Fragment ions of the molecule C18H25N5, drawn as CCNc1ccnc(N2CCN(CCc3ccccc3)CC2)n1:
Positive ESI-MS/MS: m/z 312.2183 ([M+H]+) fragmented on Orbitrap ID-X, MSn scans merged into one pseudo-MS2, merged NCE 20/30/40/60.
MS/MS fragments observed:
52.018;6%
69.045;11%
95.060;9% "C5H7N2+"
137.082;48% "C6H9N4+"
165.113;100% "C8H13N4+"
191.129;7% "C10H15N4+"
193.145;8% "C10H17N4+"
312.219;8% "C18H26N5+"
